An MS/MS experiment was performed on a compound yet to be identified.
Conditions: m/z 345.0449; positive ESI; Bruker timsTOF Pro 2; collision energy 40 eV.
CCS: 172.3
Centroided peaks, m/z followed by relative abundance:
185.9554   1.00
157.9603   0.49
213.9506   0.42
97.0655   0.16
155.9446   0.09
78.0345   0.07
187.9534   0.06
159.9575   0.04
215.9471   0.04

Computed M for [M+H]+: 345.0449 - 1.0073 = 344.0376
The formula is C13H17BrN2O4 (+1.3 ppm, RDBE 6).
Annotated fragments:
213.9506 C7H5BrNO2+, loss of C6H13NO2
185.9554 C6H5BrNO+, loss of C7H13NO3
157.9603 C5H5BrN+, loss of C8H13NO4
155.9446 C5H3BrN+, loss of C8H15NO4
97.0655 C6H9O+, loss of C7H9BrN2O3
78.0345 C5H4N+, loss of C8H14BrNO4
Structure: O=c1ccc(Br)cn1CC(=O)NCC1(O)CCOC1C (C13H17BrN2O4).
